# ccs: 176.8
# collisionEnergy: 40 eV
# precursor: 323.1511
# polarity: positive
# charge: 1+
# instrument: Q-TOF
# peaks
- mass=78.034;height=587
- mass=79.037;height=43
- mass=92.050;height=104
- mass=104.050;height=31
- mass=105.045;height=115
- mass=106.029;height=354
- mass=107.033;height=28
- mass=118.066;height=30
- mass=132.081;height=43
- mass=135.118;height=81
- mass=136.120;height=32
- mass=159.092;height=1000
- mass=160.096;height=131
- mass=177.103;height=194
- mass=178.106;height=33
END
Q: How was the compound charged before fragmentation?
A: [M+H]+
Q: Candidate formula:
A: C18H18N4O2
Q: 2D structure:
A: CC(C)C(NC(=O)c1ccccn1)c1nc(-c2ccccc2)no1
